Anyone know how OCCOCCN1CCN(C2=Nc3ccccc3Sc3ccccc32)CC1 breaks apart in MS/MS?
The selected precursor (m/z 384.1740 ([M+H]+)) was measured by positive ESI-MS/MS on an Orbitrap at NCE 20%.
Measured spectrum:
158.1177:118[C8H16NO2+] 253.0798:999[C15H13N2S+] 279.0957:79[C17H15N2S+] 384.1747:400[C21H26N3O2S+]
